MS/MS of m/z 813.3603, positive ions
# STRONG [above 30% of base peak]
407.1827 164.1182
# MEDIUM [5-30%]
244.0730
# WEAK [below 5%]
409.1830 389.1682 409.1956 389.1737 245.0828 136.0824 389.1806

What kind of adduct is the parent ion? [2M+H]+. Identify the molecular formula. C21H22N6O3. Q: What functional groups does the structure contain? amide, pyridine, furan. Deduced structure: Cc1noc2nc(-c3ccco3)cc(C(=O)NCCc3nnc4n3CCCCC4)c12. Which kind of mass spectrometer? Bruker timsTOF Pro 2. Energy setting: 60 eV. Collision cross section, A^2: 261.9.
